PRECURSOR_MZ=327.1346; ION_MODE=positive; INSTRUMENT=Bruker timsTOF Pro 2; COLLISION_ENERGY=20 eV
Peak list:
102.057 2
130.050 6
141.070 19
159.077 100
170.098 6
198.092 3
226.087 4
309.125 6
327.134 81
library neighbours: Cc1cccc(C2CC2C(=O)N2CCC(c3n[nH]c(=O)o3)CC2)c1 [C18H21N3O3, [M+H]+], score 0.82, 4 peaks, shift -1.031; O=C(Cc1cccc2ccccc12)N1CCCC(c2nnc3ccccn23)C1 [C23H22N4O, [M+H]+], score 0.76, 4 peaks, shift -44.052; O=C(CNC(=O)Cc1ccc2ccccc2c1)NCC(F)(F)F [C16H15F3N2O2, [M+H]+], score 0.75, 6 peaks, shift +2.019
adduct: [M+H-H2O]+
candidate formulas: C9H22FN6O5P (+1.6 ppm), C18H20N2O5 (+1.9 ppm), C16H17FN6O2 (-5.3 ppm), C11H17FN8O4 (+6.4 ppm); 70 CHNOPSFCl formulas within 10 ppm
formula: C18H20N2O5
fragments: 309.125 C18H17N2O3+, 226.087 C14H12NO2+, 198.092 C13H12NO+, 170.098 C12H12N+, 159.077 C6H11N2O3+, 141.070 C11H9+, 130.050 C5H8NO3+
smiles: CC(O)(CNC(=O)CNC(=O)Cc1cccc2ccccc12)C(=O)O
